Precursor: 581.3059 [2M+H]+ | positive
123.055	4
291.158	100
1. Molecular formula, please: C13H18N6O2
2. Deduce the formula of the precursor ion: C26H37N12O4+
3. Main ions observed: 291.158 C13H19N6O2+, 123.055 C6H7N2O+
4. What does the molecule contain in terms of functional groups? amide, piperidine, pyrazole
5. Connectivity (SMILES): Cc1c(C(=O)N2CCC(c3nc(=O)[nH][nH]3)CC2)cnn1C
6. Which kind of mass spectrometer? Bruker timsTOF Pro 2
7. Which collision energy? 20 eV
8. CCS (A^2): 219.8
